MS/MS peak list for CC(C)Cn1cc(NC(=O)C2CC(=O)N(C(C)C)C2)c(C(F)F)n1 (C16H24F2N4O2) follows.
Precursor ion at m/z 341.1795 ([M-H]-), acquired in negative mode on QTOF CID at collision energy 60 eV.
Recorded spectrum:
94.031[6],105.033[26],109.018[4],111.000[17],112.077[9] (C6H10NO-),118.041[5],120.056[4],122.024[6],131.030[9],132.057[28],138.011[100] (C5HFN3O-),158.017[35] (C5H2F2N3O-),158.073[16] (C9H8N3-),159.044[7],160.051[6],164.071[16],168.094[14] (C8H11FN3-),201.043[11],220.089[4] (C11H11FN3O-),240.095[5]
